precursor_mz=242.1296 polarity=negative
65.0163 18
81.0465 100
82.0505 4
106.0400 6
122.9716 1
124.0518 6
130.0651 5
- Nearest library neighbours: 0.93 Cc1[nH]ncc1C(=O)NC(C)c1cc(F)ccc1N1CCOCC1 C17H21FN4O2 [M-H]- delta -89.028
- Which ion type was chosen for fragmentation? [M-H]-
- What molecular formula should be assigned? C14H17N3O
- Inferred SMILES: Cc1ccc(CNC(=O)c2cc(C)n[nH]2)c(C)c1
- Instrument: Bruker timsTOF Pro 2
- CE: 40 eV
- CCS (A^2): 167.3
